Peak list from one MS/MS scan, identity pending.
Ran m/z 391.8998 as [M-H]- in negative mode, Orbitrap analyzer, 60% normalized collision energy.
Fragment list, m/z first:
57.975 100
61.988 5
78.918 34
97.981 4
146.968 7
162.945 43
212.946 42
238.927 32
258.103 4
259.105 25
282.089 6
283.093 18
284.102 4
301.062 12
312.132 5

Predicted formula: C11H9BrFN3OS3
Output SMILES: CSc1nsc(SCC(=O)Nc2ccc(Br)cc2F)n1
